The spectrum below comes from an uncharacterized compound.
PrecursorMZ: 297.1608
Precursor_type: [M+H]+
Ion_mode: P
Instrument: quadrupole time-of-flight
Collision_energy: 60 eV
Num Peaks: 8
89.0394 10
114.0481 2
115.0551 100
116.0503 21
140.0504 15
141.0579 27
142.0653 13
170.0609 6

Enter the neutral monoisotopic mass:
296.1525
Identify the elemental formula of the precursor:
C18H21N2O2+
Top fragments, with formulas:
141.0579 C10H7N+, 116.0503 C8H6N+, 115.0551 C9H7+
Formula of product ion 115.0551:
C9H7+
Interpret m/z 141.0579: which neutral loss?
C8H14NO2
Candidate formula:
C18H20N2O2
Equivalents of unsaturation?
10
Notes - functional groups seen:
amide; nitrile; benzene ring
Give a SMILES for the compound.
C1C(C2CCOC2)CN1C(=O)c1ccc(C2(C#N)CC2)cc1
Give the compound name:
1-{4-[3-(oxolan-3-yl)azetidine-1-carbonyl]phenyl}cyclopropane-1-carbonitrile
